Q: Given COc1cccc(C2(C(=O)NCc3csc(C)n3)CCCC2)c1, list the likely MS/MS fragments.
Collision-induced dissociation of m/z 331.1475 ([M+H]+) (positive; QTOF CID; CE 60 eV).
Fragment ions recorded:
strong (>30%): 121.065
medium (5-30%): 91.054 77.039
weak (<5%): 67.054 78.046 106.042
